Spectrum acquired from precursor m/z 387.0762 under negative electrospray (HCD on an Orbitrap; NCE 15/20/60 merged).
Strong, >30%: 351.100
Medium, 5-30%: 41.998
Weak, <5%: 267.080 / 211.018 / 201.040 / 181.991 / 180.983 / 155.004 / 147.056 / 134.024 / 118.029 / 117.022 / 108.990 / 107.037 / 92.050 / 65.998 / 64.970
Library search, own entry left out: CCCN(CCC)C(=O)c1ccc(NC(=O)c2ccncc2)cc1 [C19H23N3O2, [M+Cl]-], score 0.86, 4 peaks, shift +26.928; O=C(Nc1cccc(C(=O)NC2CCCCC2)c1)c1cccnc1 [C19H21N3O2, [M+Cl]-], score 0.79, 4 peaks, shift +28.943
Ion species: [M+Cl]-
Which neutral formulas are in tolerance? C14H19F3N2O3S (-0.1 ppm), C14H17ClF4N4 (-2.8 ppm), C11H20F4N2O4S (-3.4 ppm); 50 CHNOPSFCl formulas within 5 ppm
Composition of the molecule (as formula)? C14H19F3N2O3S
What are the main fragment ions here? 351.100 C14H18F3N2O3S-, 181.991 C7H4NO3S-, 108.990 C3F3O-, 92.050 C6H6N-, 41.998 CNO-
Substructure-indicative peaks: 41.998 = cyanate
Report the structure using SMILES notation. CCCCN(C)S(=O)(=O)c1ccc(NC(=O)CC(F)(F)F)cc1
